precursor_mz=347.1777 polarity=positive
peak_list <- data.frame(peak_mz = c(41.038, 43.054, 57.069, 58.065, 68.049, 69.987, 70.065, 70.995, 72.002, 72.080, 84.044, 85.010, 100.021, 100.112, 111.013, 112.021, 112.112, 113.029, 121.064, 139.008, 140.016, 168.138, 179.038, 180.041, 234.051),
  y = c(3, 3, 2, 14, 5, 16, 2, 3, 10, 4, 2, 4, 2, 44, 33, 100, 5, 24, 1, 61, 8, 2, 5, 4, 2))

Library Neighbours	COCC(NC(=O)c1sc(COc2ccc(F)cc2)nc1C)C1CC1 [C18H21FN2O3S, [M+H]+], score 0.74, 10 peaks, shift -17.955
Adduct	[M+H]+
Candidate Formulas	C12H29ClFN4O2P (+1.0 ppm), C11H22N8O5 (-2.6 ppm), C19H26N2O2S (-3.1 ppm); 29 CHNOPSFCl formulas within 5 ppm
Formula	C19H26N2O2S
Fragments	139.008 C6H5NOS+, 112.021 C5H6NS+, 100.112 C6H14N+
Smiles	CCCN(CCC)C(=O)c1sc(COc2ccc(C)cc2)nc1C
Name	4-methyl-2-[(4-methylphenoxy)methyl]-N,N-dipropyl-1,3-thiazole-5-carboxamide
Instrument	Orbitrap ID-X
Collision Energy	NCE 60%
